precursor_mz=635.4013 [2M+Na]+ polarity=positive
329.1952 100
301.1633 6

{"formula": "C16H26N4O2", "smiles": "CC(C)N(C(=O)Cn1nc2n(c1=O)CCCCC2)C1CCC1", "instrument": "Bruker timsTOF Pro 2", "collision_energy": "60 eV", "ccs": "258.4"}
